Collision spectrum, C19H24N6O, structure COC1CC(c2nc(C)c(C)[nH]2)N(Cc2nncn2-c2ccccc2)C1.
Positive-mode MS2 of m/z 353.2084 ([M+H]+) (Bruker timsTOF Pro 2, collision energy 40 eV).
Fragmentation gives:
STRONG (over 30%): 80.050 97.076 146.072 147.091 158.072 176.119 225.114
MEDIUM (5 to 30%): 109.077 123.092 131.061 135.092 149.108 208.145
WEAK (up to 5%): 86.061 112.076 175.098
